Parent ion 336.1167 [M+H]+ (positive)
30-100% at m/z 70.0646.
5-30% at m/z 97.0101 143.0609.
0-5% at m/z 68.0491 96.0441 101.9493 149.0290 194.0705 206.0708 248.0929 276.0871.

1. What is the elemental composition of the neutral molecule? C16H18FN3O2S
2. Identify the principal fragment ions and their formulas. 97.0101 C5H5S+; 70.0646 C4H8N+
3. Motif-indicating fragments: 70.0646 = pyrrolinium (proline/pyrrolidine immonium)
4. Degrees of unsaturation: 9
5. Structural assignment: CCc1ncnc(OC2CCN(C(=O)Cc3ccsc3)C2)c1F
6. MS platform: Orbitrap ID-X
7. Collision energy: NCE 60%
